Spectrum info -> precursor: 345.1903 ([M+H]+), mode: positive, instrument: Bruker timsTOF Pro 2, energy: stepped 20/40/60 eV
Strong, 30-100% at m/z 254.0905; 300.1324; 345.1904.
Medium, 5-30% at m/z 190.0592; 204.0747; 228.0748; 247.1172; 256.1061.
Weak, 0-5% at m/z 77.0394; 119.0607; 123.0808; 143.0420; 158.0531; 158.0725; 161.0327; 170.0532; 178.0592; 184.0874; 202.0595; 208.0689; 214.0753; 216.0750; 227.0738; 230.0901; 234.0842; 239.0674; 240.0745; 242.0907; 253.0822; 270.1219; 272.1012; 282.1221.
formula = C16H23F3N4O
smiles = Cc1cc(C(F)(F)F)nc(N2CC(N(C)C)C3(CCOCC3)C2)n1
